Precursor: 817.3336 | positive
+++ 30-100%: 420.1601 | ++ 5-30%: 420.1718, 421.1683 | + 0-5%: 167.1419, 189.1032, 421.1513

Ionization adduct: [2M+Na]+. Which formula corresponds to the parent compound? C18H22F3N5O2. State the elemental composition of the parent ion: C36H44F6N10NaO4+. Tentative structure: Cc1c(C(=O)N(C)Cc2cccc(OC(F)(F)F)c2)nnn1C1CCNCC1. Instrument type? Bruker timsTOF Pro 2. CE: 60 eV. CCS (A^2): 282.4.
